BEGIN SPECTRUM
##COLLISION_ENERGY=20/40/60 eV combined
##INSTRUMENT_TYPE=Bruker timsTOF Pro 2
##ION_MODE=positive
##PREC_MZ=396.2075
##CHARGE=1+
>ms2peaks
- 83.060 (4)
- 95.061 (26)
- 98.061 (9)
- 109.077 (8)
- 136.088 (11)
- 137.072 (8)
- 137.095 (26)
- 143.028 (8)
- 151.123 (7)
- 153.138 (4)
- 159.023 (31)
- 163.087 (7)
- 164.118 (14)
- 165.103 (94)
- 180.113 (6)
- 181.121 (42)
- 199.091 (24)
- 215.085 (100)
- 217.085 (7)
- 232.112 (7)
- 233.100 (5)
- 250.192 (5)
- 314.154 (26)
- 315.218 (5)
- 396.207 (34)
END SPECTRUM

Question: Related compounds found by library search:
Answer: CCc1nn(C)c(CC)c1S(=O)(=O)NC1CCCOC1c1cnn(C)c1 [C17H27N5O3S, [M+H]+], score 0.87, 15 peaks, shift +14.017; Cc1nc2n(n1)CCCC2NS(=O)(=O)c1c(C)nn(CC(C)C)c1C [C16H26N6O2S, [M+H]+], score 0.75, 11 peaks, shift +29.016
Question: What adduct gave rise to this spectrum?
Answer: [M+H]+
Question: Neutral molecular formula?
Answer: C18H29N5O3S
Question: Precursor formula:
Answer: C18H30N5O3S+
Question: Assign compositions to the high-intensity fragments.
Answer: 314.154 C14H24N3O3S+, 199.091 C9H15N2OS+, 165.103 C9H13N2O+, 164.118 C9H14N3+, 136.088 C7H10N3+, 109.077 C6H9N2+, 98.061 C5H8NO+, 95.061 C5H7N2+
Question: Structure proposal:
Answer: Cc1nn(CC(C)C)c(C)c1S(=O)(=O)NC1CCCOC1c1cnn(C)c1
